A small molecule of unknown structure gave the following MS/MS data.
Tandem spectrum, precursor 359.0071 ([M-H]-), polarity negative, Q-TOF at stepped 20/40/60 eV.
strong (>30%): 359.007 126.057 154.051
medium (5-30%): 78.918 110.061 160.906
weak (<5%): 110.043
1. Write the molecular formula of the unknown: C13H17BrN2O3S
2. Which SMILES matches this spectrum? CN(Cc1cc(Br)cs1)C(=O)CN1CCCC1C(=O)O
